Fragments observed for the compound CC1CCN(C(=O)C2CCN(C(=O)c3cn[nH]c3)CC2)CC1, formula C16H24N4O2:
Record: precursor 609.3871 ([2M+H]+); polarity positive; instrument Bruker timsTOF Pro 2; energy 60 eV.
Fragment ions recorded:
-----
305.1980	0.87 C16H25N4O2+
237.1604	0.29 C13H21N2O2+
211.1816	1.00 C12H23N2O+
206.0933	0.26 C10H12N3O2+
194.1549	0.06 C12H20NO+
178.0986	0.18 C9H12N3O+
126.0924	0.04 C7H12NO+
112.0764	0.43 C6H10NO+
100.1126	0.48 C6H14N+
95.0244	0.19 C4H3N2O+
84.0812	0.02 C5H10N+
-----
